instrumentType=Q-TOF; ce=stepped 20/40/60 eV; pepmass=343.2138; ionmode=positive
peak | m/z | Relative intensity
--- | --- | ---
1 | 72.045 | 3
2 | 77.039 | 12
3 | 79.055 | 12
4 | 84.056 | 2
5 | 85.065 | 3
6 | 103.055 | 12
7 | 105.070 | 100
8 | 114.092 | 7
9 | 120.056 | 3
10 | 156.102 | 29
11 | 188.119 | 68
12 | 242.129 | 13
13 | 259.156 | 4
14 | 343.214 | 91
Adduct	[M+H]+
Formula	C19H26N4O2
Smiles	CC(C)(C)C(=O)NCCC(=O)Nc1ccnn1CCc1ccccc1
